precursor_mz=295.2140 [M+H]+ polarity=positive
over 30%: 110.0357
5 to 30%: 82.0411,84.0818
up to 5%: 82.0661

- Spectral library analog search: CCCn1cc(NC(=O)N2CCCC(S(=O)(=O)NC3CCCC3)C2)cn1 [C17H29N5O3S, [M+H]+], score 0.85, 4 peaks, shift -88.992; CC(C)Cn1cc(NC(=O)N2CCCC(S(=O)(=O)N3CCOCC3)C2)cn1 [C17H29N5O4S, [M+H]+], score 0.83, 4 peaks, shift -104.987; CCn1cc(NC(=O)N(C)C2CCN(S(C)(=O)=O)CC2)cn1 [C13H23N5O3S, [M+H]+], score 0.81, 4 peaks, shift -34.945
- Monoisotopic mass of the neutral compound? 294.2056
- Formula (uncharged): C15H26N4O2
- SMILES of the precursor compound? CCOCC1CCN(C(=O)Nc2cnn(CC(C)C)c2)C1
- MS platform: Bruker timsTOF Pro 2
- Collision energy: 60 eV
- Collision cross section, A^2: 182.8
